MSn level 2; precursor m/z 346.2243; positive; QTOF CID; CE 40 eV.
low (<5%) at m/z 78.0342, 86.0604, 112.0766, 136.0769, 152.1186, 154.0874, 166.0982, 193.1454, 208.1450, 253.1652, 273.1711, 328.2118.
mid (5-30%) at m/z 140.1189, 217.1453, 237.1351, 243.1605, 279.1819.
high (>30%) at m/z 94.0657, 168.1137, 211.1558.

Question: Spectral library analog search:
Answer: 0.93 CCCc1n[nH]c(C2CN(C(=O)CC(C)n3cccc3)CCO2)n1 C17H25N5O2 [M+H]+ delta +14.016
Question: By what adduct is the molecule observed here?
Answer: [M+H]+
Question: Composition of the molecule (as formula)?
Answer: C18H27N5O2
Question: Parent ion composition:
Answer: C18H28N5O2+
Question: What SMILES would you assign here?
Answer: CC(CC(=O)N1CCOC(c2nc(C(C)(C)C)n[nH]2)C1)n1cccc1
